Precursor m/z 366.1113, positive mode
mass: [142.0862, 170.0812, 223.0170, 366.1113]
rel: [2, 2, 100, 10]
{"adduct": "[M+H]+", "formula": "C16H19N3O5S", "precursor_ion": "C16H20N3O5S+", "fragments": "223.0170 C9H7N2O3S+", "rdbe": "9", "groups": "ester; amide; methoxy; piperidine; thiophene; pyrimidine", "smiles": "COC(=O)C1CCN(C(=O)c2cc3c(=O)n(C)c(=O)n(C)c3s2)CC1", "instrument": "Orbitrap ID-X", "collision_energy": "NCE 20"}
